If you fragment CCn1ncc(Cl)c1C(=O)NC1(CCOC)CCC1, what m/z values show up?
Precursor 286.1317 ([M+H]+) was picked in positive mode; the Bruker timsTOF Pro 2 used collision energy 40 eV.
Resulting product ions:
# BIG PEAKS
128.985 [C4H2ClN2O+]
# MID-SIZE PEAKS
79.055 [C6H7+],81.071 [C6H9+],103.006 [C3H4ClN2+],131.038 [C5H8ClN2+],146.013 [C4H5ClN3O+],157.017 [C6H6ClN2O+]
# SMALL PEAKS
174.043 [C6H9ClN3O+]
Collision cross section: 165.8
